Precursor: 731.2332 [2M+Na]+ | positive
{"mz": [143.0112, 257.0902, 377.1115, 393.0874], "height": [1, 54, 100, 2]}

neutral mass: 354.1216
formula: C19H18N2O5
fragments: 377.1115 C19H18N2NaO5+; 257.0902 C12H14N2NaO3+
smiles: c1(NC(=O)C2CCCN2C(=O)c2ccccc2O)ccc2c(c1)OCO2
name: N-(1,3-dioxaindan-5-yl)-1-(2-hydroxybenzoyl)pyrrolidine-2-carboxamide
instrument: Bruker timsTOF Pro 2
collision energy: stepped 20/40/60 eV
ccs: 250.0
